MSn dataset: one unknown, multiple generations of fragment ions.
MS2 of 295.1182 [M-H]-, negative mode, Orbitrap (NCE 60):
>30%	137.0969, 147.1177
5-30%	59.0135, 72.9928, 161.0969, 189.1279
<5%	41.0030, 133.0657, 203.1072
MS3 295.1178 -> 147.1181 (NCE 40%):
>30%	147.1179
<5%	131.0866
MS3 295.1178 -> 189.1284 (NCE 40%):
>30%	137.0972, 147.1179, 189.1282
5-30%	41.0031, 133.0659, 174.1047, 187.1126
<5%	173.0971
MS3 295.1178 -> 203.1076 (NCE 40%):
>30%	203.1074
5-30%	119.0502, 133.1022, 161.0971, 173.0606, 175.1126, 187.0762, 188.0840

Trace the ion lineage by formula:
C15H19O6- -(C4H4O6)-> C11H15-
C15H19O6- -(C2H2O5)-> C13H17O-
C15H19O6- -(C2H4O4)-> C13H15O2-
Empirical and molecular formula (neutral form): C15H20O6. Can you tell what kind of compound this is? Terpene lactones. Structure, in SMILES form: CC1(C)CC2C=C(C(=O)O)C3COC(=O)C(O)(CO)C23C1.
